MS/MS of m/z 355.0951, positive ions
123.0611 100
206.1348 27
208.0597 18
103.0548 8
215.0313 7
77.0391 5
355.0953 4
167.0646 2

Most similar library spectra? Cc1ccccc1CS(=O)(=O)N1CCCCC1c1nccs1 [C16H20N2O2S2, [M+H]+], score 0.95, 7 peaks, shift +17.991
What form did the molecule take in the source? [M+H]+
Predicted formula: C16H19FN2O2S2
Main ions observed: 208.0597 C11H11FNS+, 123.0611 C8H8F+, 77.0391 C6H5+
Characteristic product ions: 77.0391 = phenyl
Identified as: 1-[(3-fluoro-4-methylphenyl)methanesulfonyl]-2-(1,3-thiazol-2-yl)piperidine
Write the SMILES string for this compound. Cc1ccc(CS(=O)(=O)N2CCCCC2c2nccs2)cc1F
Instrument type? Bruker timsTOF Pro 2
Collision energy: 20/40/60 eV combined
CCS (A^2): 174.2
